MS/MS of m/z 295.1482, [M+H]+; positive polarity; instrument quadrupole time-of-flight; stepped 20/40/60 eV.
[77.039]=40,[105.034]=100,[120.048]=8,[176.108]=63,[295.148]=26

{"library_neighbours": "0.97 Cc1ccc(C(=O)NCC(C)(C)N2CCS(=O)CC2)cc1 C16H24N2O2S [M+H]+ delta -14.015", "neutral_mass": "294.1402", "candidate_formulas": "C8H22N8S2 (+0.1 ppm), C10H17F3N6O (-2.3 ppm), C15H22N2O2S (+2.5 ppm), C12H20F2N2O4 (+6.2 ppm); 24 CHNOPSFCl formulas within 10 ppm", "formula": "C15H22N2O2S", "fragments": "176.108 C11H14NO+, 105.034 C7H5O+, 77.039 C6H5+", "groups": "amide, tertiary amine, benzene ring", "smiles": "CC(C)(CNC(=O)c1ccccc1)N1CCS(=O)CC1"}
